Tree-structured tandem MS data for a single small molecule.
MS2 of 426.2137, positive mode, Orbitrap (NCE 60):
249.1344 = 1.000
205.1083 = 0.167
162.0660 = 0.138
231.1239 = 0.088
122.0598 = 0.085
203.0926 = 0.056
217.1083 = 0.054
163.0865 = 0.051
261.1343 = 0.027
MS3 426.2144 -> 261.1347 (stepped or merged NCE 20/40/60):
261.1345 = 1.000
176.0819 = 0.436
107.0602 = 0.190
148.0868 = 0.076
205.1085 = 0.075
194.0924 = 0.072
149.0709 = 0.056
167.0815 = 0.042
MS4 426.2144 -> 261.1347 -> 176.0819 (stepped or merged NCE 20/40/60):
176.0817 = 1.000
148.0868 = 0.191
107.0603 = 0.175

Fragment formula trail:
C22H28N5O4+ -(C9H11NO2)-> C13H17N4O2+ -(C4H7NO)-> C9H10N3O+
1. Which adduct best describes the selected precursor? [M+H]+
2. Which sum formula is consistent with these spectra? C22H27N5O4
3. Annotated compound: 2-[5,6-DIMETHYL-2-(MORPHOLIN-4-YL)-4-OXO-3H,4H,5H-PYRROLO[3,2-D]PYRIMIDIN-3-YL]-N-(4-ETHOXYPHENYL)ACETAMIDE
4. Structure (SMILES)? CCOc1ccc(NC(=O)Cn2c(N3CCOCC3)nc3cc(C)n(C)c3c2=O)cc1
